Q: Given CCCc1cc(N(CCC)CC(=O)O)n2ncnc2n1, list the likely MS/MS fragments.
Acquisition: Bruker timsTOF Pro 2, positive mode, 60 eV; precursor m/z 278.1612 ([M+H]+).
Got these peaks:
(190.1094,46) C9H12N5+;
(161.0701,100);
(137.0835,10);
(134.0592,20);
(121.0517,8) C5H5N4+;
(109.0513,10);
(107.0484,19);
(95.0357,25)
